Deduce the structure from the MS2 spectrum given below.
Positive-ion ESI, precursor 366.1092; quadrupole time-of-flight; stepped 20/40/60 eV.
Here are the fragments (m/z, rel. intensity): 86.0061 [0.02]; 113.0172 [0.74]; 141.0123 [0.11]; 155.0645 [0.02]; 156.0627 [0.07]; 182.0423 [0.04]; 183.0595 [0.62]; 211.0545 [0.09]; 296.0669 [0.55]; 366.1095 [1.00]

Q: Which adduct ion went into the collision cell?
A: [M+H]+
Q: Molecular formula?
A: C17H17F2N3O2S
Q: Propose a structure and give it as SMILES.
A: CC(C)C(=O)Nc1nc(CC(=O)N2CCc3c(F)cc(F)cc32)cs1
